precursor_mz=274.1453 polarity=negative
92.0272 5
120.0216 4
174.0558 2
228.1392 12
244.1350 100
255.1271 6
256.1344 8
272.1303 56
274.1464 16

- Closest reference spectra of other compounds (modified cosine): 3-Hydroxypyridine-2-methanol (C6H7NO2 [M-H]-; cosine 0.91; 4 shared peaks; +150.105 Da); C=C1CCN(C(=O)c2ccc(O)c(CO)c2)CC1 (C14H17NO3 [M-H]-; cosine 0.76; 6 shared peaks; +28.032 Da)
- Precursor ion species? [M-H]-
- Give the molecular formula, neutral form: C16H21NO3
- Substructures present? amide; phenol; alcohol; benzene ring; piperidine
- Resolved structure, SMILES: O=C(c1ccc(O)c(CO)c1)N1CC2CCCC(C2)C1
- Which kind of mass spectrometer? Bruker timsTOF Pro 2
- Collision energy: 40 eV
- Collision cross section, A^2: 171.4
